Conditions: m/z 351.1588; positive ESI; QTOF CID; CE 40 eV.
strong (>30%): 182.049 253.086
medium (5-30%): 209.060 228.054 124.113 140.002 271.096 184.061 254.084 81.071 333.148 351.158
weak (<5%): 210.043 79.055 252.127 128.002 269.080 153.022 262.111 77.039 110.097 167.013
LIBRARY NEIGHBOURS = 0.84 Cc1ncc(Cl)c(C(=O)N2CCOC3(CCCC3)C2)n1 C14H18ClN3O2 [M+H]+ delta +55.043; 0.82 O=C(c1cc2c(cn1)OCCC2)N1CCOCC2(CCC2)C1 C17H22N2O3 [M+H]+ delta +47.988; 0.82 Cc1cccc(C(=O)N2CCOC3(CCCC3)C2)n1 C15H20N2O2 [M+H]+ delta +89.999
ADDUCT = [M+H]+
NEUTRAL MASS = 350.1510
FORMULA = C17H23ClN4O2
GROUPS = amide, morpholine, pyrrolidine, pyrimidine, aryl chloride
SMILES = C12(CCCC1)CN(C(=O)c1nc(N3CCCC3)ncc1Cl)CCO2
